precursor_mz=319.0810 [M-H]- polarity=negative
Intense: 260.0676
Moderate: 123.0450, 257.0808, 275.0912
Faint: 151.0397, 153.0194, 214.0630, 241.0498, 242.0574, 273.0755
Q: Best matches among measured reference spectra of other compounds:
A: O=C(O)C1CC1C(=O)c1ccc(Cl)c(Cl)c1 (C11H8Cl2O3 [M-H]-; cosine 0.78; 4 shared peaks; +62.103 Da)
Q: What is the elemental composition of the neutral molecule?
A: C16H16O7
Q: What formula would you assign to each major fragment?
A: 275.0912 C15H15O5-, 260.0676 C14H12O5-, 257.0808 C15H13O4-, 123.0450 C7H7O2-
Q: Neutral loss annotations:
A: CO2 (carbon dioxide) to 275.0912
Q: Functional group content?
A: carboxylic acid, phenol, alcohol, methoxy, benzene ring
Q: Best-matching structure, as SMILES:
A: COc1cc(O)c(Oc2cc(C)cc(O)c2C(=O)O)c(CO)c1
Q: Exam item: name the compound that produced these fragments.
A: barceloneic acid A
Q: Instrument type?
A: Orbitrap ID-X
Q: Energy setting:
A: NCE 30%
